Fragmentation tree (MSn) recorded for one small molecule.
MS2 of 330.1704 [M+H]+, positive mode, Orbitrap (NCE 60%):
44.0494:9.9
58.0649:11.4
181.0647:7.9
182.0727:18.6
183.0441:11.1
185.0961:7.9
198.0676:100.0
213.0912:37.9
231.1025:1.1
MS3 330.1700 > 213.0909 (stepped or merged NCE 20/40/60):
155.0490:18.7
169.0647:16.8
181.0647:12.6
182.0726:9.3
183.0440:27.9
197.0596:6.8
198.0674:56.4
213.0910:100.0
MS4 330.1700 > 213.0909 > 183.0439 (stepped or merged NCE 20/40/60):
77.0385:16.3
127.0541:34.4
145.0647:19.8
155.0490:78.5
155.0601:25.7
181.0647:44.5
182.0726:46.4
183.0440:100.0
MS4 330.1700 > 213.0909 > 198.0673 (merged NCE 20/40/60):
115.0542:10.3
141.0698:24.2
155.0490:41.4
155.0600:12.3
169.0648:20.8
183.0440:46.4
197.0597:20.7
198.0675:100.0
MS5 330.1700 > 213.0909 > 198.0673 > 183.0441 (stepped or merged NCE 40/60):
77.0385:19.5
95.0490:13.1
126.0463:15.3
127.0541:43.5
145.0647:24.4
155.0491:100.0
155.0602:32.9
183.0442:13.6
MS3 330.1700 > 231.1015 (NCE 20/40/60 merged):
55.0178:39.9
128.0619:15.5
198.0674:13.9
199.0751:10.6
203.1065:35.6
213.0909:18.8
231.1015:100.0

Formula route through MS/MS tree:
C19H24NO4+ -(C5H11NO2)-> C14H13O2+ -(C2H6)-> C12H7O2+
C19H24NO4+ -(C5H11NO2)-> C14H13O2+ -(CH3)-> C13H10O2+ -(CH3)-> C12H7O2+
C19H24NO4+ -(C5H9NO)-> C14H15O3+
formula: C19H23NO4
class: Alkaloids and derivatives / Amaryllidaceae alkaloids
name: O-Acetylgalanthamine
smiles: COc1ccc2c3c1OC1CC(OC(C)=O)C=CC31CCN(C)C2
